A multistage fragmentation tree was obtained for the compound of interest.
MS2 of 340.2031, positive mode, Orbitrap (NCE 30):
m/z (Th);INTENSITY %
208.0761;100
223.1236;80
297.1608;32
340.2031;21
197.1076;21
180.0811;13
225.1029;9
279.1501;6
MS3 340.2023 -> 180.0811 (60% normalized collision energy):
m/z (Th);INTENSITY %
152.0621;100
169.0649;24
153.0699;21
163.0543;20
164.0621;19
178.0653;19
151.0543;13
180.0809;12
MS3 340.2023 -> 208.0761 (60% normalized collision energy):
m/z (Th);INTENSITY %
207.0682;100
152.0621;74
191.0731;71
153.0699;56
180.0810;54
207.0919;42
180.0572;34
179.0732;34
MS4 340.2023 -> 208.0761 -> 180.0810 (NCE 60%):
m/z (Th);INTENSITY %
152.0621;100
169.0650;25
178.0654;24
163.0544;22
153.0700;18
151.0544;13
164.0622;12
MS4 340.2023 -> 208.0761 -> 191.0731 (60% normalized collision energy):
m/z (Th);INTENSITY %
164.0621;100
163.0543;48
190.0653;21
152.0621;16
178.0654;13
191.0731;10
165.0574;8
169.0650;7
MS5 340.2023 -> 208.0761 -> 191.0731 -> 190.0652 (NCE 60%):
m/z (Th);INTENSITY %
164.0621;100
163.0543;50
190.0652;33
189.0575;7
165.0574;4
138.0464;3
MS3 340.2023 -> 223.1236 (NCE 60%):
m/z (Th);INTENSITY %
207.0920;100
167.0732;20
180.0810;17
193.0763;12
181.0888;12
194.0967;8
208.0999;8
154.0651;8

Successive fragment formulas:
C20H26N3O2+ -(C7H16N2O2)-> C13H10N+
C20H26N3O2+ -(C6H16N2O)-> C14H10NO+ -(CO)-> C13H10N+
C20H26N3O2+ -(C6H16N2O)-> C14H10NO+ -(HO)-> C14H9N+ -(H)-> C14H8N+
C20H26N3O2+ -(C5H11NO2)-> C15H15N2+
Which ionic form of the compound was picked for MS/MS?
[M+H]+
Molecular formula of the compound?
C20H25N3O2
Compound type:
Lysergic acids and derivatives
Translate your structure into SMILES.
CCC(CO)NC(=O)C1C=C2c3cccc4[nH]cc(c34)CC2N(C)C1
Compound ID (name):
methylergonovine
